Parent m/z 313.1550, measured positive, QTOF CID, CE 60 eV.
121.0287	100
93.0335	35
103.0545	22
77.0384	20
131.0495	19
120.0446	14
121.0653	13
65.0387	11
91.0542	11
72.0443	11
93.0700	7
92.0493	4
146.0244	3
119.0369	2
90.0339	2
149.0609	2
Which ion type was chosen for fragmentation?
[M+H]+
Computed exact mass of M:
312.1474
Formula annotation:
C18H20N2O3
Fragment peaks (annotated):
131.0495 C9H7O+, 121.0653 C8H9O+, 121.0287 C7H5O2+, 120.0446 C7H6NO+, 103.0545 C8H7+, 93.0335 C6H5O+, 77.0384 C6H5+, 65.0387 C5H5+
Predicted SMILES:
CCOc1ccccc1C(=O)Nc1ccc(C(=O)N(C)C)cc1
What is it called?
N-[4-(dimethylcarbamoyl)phenyl]-2-ethoxybenzamide
